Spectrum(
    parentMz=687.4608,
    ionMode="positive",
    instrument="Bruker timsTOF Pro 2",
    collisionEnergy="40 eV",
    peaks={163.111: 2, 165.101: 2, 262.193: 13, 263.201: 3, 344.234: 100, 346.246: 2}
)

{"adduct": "[2M+H]+", "formula": "C20H29N3O2", "fragments": "344.234 C20H30N3O2+; 262.193 C15H24N3O+", "groups": "amide, furan, pyrazole", "smiles": "Cc1ccc(C2CCCCCN2C(=O)CCc2c(C)nn(C)c2C)o1"}
